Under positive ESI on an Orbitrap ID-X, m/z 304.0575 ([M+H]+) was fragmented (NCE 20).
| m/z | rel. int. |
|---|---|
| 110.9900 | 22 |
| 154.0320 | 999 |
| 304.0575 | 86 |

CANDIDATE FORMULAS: C14H13N3OS2 (+0.7 ppm), C9H5F4N7O (+3.5 ppm), C13H9N3O6 (+3.6 ppm), C12H18NO2PS2 (-4.7 ppm); 28 CHNOPSFCl formulas within 5 ppm
FORMULA: C14H13N3OS2
PRECURSOR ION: C14H14N3OS2+
FRAGMENTS: 154.0320 C7H8NOS+
GROUPS: amide; thiophene; pyrazole
SMILES: O=C(NCCn1ccc(-c2cccs2)n1)c1cccs1
